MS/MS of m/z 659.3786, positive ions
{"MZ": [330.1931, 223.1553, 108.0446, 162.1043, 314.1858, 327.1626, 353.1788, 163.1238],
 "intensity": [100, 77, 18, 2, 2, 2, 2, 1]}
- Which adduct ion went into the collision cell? [2M+H]+
- Formula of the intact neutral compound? C17H23N5O2
- Formula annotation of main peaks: 330.1931 C17H24N5O2+, 223.1553 C11H19N4O+, 108.0446 C6H6NO+
- Which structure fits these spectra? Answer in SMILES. COCc1n[nH]c(C2CN(C(=O)c3cc[nH]c3C)CC2C2CC2)n1
- Which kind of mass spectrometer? Bruker timsTOF Pro 2
- Energy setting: 20/40/60 eV combined
- CCS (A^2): 262.1
